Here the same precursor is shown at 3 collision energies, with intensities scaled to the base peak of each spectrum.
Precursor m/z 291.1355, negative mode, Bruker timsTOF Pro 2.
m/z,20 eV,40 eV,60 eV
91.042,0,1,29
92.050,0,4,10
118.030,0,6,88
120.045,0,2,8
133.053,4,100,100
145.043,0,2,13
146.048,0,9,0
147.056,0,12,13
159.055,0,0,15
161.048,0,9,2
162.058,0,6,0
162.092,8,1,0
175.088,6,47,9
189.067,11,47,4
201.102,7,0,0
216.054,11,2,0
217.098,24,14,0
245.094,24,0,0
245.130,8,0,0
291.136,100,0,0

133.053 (C8H7NO-) becomes the base peak at high energy, while 291.136 (C15H19N2O4-) holds that role at low energy.
Selected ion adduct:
[M-H]-
Molecular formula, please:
C15H20N2O4
Connectivity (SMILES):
CCOC(=O)CN(CC)C(=O)c1ccc(NC(C)=O)cc1
